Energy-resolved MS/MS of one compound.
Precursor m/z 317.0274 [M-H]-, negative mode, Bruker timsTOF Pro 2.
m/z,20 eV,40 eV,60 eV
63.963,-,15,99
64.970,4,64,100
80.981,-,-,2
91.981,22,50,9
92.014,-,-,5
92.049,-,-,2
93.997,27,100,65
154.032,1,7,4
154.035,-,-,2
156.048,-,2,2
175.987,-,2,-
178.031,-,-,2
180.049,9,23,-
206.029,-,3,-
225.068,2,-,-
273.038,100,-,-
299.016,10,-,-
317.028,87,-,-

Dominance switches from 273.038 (C10H13N2O3S2-) to 64.970 (HO2S-) across the collision energy range.
Question: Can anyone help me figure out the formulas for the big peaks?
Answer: 299.016 C11H11N2O4S2-, 273.038 C10H13N2O3S2-, 180.049 C9H10NOS-, 93.997 CH4NO2S-, 91.981 CH2NO2S-, 64.970 HO2S-, 63.963 O2S-
Question: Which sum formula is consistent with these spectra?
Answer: C11H14N2O5S2
Question: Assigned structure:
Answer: CNS(=O)(=O)c1csc(C(=O)N2CCCC2C(=O)O)c1
